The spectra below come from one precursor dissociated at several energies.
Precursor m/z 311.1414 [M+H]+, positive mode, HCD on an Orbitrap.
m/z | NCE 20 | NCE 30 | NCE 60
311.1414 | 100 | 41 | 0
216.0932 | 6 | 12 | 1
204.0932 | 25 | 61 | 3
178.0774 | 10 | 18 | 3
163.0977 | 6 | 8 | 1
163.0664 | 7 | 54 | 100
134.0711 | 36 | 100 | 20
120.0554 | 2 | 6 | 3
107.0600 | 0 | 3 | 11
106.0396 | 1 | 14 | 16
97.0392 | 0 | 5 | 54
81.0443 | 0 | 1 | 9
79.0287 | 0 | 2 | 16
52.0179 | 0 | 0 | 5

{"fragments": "216.0932 C12H11FN3+; 204.0932 C11H11FN3+; 178.0774 C9H9FN3+; 134.0711 C7H8N3+; 107.0600 C6H7N2+; 106.0396 C5H4N3+; 79.0287 C4H3N2+", "formula": "C16H15FN6", "smiles": "c1(N(C)C2CN(c3cnccn3)C2)ncnc2ccc(F)cc12", "name": "6-fluoro-N-methyl-N-[1-(pyrazin-2-yl)azetidin-3-yl]quinazolin-4-amine"}
